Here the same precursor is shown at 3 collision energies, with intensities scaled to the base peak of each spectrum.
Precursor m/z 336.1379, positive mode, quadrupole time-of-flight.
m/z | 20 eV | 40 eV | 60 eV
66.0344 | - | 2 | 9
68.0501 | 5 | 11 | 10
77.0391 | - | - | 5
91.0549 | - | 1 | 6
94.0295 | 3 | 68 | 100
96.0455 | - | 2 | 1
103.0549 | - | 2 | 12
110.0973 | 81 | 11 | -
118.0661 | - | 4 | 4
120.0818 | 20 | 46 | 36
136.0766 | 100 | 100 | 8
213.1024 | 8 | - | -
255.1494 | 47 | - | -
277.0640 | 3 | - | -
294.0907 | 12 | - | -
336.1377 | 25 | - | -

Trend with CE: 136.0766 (C8H10NO+) dominant early, 94.0295 (C5H4NO+) dominant late.
By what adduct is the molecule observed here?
[M+H]+
Predicted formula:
C16H21N3O3S
Name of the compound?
N-(4-ethyl-3-sulfamoylphenyl)-1-(propan-2-yl)-1H-pyrrole-2-carboxamide
Give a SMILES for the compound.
CCc1ccc(NC(=O)c2cccn2C(C)C)cc1S(N)(=O)=O
